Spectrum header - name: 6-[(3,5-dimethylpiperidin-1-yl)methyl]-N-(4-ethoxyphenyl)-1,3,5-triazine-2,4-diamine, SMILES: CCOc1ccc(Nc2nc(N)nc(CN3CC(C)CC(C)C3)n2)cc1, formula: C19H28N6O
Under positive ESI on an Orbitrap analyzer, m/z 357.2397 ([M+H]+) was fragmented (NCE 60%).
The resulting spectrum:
'44.0493','0.05' (C2H6N+)
'55.0539','0.30' (C4H7+)
'58.0648','0.08' (C3H8N+)
'83.0851','0.21' (C6H11+)
'84.0805','0.06' (C5H10N+)
'96.0802','0.05' (C6H10N+)
'111.1041','0.05' (C7H13N+)
'126.1272','1.00' (C8H16N+)
'232.1189','0.18' (C11H14N5O+)
